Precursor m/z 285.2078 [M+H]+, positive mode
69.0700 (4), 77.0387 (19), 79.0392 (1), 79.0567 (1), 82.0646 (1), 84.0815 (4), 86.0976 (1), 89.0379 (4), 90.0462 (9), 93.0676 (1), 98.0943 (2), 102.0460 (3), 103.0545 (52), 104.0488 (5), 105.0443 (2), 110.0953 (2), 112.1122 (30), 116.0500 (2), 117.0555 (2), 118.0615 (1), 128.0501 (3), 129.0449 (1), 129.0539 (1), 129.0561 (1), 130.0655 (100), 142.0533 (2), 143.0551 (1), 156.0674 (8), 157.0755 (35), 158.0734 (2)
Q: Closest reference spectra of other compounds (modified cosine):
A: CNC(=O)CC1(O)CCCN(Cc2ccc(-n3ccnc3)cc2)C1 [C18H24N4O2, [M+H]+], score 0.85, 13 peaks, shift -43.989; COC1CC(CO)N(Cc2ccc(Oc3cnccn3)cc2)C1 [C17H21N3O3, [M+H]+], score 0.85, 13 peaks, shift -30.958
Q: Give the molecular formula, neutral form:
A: C17H24N4
Q: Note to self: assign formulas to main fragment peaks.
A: 157.0755 C10H9N2+, 156.0674 C10H8N2+, 130.0655 C9H8N+, 112.1122 C7H14N+, 104.0488 C7H6N+, 103.0545 C8H7+, 90.0462 C7H6+, 77.0387 C6H5+
Q: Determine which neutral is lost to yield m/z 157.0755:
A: C7H16N2
Q: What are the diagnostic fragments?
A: 84.0815 = tetrahydropyridinium (piperidine type), 77.0387 = phenyl
Q: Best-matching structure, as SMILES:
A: c1cn(-c2ccc(CNCCN3CCCCC3)cc2)cn1
Q: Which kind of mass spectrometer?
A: Bruker timsTOF Pro 2
Q: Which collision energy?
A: 60 eV
Q: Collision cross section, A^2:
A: 169.9
